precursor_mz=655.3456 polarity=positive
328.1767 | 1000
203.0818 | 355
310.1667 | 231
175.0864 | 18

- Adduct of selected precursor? [2M+H]+
- Formula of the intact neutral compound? C17H21N5O2
- Major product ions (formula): 328.1767 C17H22N5O2+, 310.1667 C17H20N5O+, 203.0818 C11H11N2O2+
- Inferred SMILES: CCCc1cc(NC(=O)c2cccc(N3CCCNC3=O)c2)n[nH]1
- Instrument: Bruker timsTOF Pro 2
- Energy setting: 20/40/60 eV combined
- Collision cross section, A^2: 263.9
